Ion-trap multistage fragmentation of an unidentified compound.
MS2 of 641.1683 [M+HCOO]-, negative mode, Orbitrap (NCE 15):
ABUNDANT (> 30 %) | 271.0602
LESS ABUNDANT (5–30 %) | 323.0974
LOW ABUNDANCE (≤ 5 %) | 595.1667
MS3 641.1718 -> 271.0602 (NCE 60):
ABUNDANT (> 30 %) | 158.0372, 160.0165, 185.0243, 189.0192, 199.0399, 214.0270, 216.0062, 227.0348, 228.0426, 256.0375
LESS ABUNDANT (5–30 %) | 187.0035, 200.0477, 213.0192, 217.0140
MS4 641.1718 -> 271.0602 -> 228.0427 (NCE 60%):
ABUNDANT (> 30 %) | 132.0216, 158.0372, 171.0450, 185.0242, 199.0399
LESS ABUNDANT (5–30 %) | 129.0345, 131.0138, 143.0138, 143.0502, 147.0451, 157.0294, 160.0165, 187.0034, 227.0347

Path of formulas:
C28H33O17- -(C13H22O12)-> C15H11O5- -(C2H3O)-> C13H8O4-
{"formula": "C27H32O15", "name": "Isorubrofusarin-6-O-|A-gentiobioside", "smiles": "COc1cc(OC2OC(COC3OC(CO)C(O)C(O)C3O)C(O)C(O)C2O)c2c(c1)cc(O)c1c(=O)cc(C)oc12", "reported_from": "Senna tora, Senna obtusifolia"}
